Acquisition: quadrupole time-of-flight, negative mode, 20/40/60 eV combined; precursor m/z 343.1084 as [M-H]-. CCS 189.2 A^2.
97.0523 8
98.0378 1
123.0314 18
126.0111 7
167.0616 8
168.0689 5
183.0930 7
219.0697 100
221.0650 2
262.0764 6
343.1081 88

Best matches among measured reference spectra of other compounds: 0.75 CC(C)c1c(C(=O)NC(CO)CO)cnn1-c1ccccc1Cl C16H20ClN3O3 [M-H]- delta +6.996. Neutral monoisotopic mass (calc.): 344.1152. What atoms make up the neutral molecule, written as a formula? C16H17ClN6O. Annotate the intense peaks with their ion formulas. 219.0697 C12H12ClN2-; 183.0930 C12H11N2-; 167.0616 C11H7N2-; 123.0314 C4H3N4O-; 97.0523 C3H5N4-. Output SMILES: CC(C)c1c(C(=O)NCc2nnc[nH]2)cnn1-c1ccccc1Cl.
